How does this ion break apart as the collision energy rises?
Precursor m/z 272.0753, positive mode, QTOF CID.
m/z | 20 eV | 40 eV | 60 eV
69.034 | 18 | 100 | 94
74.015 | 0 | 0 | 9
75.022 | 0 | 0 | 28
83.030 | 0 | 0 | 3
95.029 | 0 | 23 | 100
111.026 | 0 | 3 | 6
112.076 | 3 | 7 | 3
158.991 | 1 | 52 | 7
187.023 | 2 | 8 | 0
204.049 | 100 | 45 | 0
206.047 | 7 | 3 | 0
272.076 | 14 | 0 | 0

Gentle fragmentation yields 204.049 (C8H11FNO2S+) as the main ion, while stronger fragmentation makes 95.029 (C6H4F+) the main ion.
adduct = [M+H]+
fragments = 204.049 C8H11FNO2S+; 158.991 C6H4FO2S+; 95.029 C6H4F+; 75.022 C6H3+; 69.034 C4H5O+
formula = C12H14FNO3S
name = N-[2-(2-fluorobenzenesulfonyl)ethyl]cyclopropanecarboxamide
smiles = O=C(NCCS(=O)(=O)c1ccccc1F)C1CC1
